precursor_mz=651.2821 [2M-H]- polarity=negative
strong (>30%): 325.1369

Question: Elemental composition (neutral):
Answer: C16H20F2N2O3
Question: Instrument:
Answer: Bruker timsTOF Pro 2
Question: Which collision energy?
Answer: 20 eV
Question: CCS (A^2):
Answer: 244.8
